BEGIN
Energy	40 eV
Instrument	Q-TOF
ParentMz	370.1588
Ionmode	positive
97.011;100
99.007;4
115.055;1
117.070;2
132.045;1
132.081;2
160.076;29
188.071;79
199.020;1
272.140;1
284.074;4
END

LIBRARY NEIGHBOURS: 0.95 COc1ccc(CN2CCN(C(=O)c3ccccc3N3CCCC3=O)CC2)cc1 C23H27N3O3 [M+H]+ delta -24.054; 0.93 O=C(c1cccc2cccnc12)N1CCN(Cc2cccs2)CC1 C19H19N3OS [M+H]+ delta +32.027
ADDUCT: [M+H]+
CANDIDATE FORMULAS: C18H17F2N7 (+0.5 ppm), C20H23N3O2S (+1.2 ppm), C10H24FN9OS2 (-3.8 ppm); 76 CHNOPSFCl formulas within 10 ppm
FORMULA: C20H23N3O2S
GROUPS: amide; lactam; tertiary amine; benzene ring; piperazine; thiophene
SMILES: C1CCC(=O)N1c1cccc(C(=O)N2CCN(Cc3ccsc3)CC2)c1
